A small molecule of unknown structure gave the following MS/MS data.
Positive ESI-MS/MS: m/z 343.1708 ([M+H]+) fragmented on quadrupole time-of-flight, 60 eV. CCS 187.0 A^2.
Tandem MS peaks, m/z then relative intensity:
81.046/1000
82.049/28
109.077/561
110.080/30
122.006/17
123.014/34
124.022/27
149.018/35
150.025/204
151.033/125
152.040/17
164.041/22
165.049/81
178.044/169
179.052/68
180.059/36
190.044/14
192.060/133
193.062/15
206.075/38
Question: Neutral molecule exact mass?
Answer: 342.1627
Question: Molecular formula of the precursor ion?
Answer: C17H23N6S+
Question: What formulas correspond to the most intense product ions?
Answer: 192.060 C9H10N3S+, 178.044 C8H8N3S+, 150.025 C7H6N2S+, 109.077 C6H9N2+, 81.046 C4H5N2+
Question: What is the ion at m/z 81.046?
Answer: C4H5N2+
Question: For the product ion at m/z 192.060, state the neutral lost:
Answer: C8H13N3
Question: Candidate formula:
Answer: C17H22N6S
Question: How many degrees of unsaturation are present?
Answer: 10
Question: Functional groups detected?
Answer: tertiary amine, aniline nitrogen, piperazine, thiophene, pyrazole, pyrimidine
Question: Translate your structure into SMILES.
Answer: CCn1cc(CN2CCN(c3ncnc4sc(C)cc34)CC2)cn1
